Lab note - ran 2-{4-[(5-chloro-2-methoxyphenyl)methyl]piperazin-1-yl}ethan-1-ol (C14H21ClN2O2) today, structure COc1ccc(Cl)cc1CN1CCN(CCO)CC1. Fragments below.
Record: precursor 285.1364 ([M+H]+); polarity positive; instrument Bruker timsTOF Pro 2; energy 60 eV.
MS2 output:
72.984 / 2
89.039 / 38 [C7H5+]
91.054 / 5 [C7H7+]
99.000 / 26 [C5H4Cl+]
125.016 / 100 [C7H6Cl+]
Collision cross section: 165.3
